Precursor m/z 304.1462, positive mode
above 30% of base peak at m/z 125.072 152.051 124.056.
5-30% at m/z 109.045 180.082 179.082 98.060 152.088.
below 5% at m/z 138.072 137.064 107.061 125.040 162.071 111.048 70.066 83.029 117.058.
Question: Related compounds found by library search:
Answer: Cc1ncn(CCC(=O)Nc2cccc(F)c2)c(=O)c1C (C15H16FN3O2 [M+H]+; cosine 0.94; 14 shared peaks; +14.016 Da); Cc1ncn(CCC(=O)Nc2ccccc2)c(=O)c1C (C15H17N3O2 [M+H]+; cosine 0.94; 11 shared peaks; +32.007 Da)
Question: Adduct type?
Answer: [M+H]+
Question: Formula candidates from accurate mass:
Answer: C7H20F2N7O2P (+1.7 ppm), C16H18FN3O2 (+2.0 ppm), C9H15F2N9O (+7.1 ppm), C11H16F3N7 (-9.9 ppm); 28 CHNOPSFCl formulas within 10 ppm
Question: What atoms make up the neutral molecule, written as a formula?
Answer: C16H18FN3O2
Question: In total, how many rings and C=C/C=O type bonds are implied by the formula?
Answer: 9
Question: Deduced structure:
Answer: Cc1ccc(F)cc1NC(=O)CCn1cnc(C)c(C)c1=O
Question: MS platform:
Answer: Bruker timsTOF Pro 2
Question: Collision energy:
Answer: 40 eV
Question: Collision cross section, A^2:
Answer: 174.9
